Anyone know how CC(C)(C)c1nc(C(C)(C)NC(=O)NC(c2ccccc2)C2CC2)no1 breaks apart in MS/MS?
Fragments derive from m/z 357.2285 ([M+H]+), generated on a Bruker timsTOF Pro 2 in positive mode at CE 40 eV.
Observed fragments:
131.0865 100
91.0548 46
167.1191 19
129.0708 11
116.0629 8
115.0552 3
148.1132 3
103.0549 3
Collision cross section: 189.1
